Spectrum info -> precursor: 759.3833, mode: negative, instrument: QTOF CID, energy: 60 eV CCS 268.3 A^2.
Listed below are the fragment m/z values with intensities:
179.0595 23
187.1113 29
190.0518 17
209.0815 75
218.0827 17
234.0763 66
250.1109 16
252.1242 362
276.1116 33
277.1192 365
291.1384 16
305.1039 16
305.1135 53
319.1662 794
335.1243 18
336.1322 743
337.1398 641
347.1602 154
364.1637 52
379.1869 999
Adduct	[2M-H]-
Formula	C19H28N2O6
Fragments	379.1869 C19H27N2O6-, 337.1398 C16H21N2O6-, 319.1662 C17H23N2O4-
Smiles	COc1cc(C(=O)N2CCOC(CN(C)CC(=O)O)C2)ccc1OC(C)C
Name	2-[({4-[3-methoxy-4-(propan-2-yloxy)benzoyl]morpholin-2-yl}methyl)(methyl)amino]acetic acid
